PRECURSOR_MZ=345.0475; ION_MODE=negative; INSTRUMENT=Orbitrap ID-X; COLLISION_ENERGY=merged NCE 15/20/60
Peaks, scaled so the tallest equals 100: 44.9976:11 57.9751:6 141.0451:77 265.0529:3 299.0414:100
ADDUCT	[M+HCOO]-
NEUTRAL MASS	300.0488
CANDIDATE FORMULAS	C16H13ClN2S (+1.7 ppm), C13H14ClFN2OS (-2.1 ppm), C14H12N4S2 (-3.5 ppm); 31 CHNOPSFCl formulas within 5 ppm
FORMULA	C16H13ClN2S
FRAGMENTS	299.0414 C16H12ClN2S-, 57.9751 CNS-
NEUTRAL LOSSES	CH2O2 (formic acid from the adduct) to 299.0414
NAME	1-(4-chlorobenzyl)-1H-indole-3-carbothioamide
SMILES	NC(=S)c1cn(Cc2ccc(Cl)cc2)c2ccccc12
